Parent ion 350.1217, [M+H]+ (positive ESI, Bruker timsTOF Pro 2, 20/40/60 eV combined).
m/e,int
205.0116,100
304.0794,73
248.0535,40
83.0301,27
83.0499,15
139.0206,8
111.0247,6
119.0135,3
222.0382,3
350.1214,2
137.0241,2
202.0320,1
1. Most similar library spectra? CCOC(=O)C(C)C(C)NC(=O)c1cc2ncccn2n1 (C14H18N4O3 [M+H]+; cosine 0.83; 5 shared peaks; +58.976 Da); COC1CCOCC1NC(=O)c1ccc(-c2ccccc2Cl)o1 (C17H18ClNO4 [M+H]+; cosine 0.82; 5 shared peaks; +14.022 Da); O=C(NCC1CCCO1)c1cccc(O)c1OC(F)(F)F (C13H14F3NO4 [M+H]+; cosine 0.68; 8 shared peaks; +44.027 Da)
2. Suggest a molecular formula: C15H18F3NO5
3. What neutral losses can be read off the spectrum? C2H6O (ethanol) to 304.0794
4. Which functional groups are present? ester; amide; phenol; benzene ring; trifluoromethyl
5. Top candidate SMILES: CCOC(=O)C(C)C(C)NC(=O)c1cccc(O)c1OC(F)(F)F
